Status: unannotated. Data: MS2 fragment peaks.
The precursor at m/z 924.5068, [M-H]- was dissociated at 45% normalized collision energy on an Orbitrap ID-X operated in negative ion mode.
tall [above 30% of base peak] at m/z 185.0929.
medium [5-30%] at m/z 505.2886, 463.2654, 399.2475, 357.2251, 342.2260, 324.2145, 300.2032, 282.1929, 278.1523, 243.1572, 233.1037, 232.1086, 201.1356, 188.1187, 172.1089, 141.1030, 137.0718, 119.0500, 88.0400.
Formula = C43H67N13O10
Smiles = CCC(C)C(NC(=O)C(Cc1ccc(O)cc1)NC(=O)C(NC(=O)C(CCCN=C(N)N)NC(=O)CNC)C(C)C)C(=O)NC(Cc1cnc[nH]1)C(=O)N1CCCC1C(=O)NC(C)C(=O)O
